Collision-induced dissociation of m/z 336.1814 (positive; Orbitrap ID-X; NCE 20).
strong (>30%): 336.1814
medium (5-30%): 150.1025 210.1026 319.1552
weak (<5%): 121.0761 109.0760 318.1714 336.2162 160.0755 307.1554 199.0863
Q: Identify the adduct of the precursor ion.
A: [M+H]+
Q: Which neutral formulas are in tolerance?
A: C19H29NS2 (-0.1 ppm), C11H25N7O3S (+0.5 ppm), C11H22F5N5O (-1.0 ppm), C19H21N5O (-1.5 ppm), C18H25NO5 (+2.5 ppm); 12 CHNOPSFCl formulas within 5 ppm
Q: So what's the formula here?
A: C19H21N5O
Q: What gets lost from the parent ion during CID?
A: H3N (ammonia) to 319.1552
Q: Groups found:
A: amide; primary amine; benzene ring; pyridine; pyrrolidine; imidazole
Q: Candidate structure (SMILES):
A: Cc1cc(C(=O)N2CC(N)C(c3cn(C)cn3)C2)nc2ccccc12
